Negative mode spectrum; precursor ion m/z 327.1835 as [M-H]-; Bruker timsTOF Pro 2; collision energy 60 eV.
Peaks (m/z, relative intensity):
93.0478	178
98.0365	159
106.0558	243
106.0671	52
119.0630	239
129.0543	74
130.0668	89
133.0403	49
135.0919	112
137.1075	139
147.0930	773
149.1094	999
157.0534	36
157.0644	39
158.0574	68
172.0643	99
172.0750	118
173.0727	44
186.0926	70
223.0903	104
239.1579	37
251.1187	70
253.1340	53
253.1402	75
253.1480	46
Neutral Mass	328.1899
Precursor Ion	C18H23N4O2-
Fragments	149.1094 C9H13N2-, 147.0930 C9H11N2-, 119.0630 C7H7N2-, 106.0558 C6H6N2-, 93.0478 C5H5N2-
Formula	C18H24N4O2
Smiles	C1CCC(n2cc(CO)nn2)C(NC(=O)c2ccc(C)cc2C)C1
Name	N-[(1S,2R)-2-[4-(hydroxymethyl)-1H-1,2,3-triazol-1-yl]cyclohexyl]-2,4-dimethylbenzamide
